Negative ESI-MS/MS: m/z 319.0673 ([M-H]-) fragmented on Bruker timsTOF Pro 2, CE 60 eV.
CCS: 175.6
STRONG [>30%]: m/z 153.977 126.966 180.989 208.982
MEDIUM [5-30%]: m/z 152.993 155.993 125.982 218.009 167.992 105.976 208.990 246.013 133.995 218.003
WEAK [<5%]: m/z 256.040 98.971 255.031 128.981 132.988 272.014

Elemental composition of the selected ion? C14H12FN4O2S-. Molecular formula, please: C14H13FN4O2S. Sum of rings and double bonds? 10. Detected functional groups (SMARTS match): amide, methoxy, benzene ring, pyrazole, thiazole, aryl fluoride. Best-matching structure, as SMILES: COc1cc(F)cc2sc(NC(=O)c3cnn(C)c3C)nc12. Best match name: N-(6-fluoro-4-methoxy-1,3-benzothiazol-2-yl)-1,5-dimethyl-1H-pyrazole-4-carboxamide.
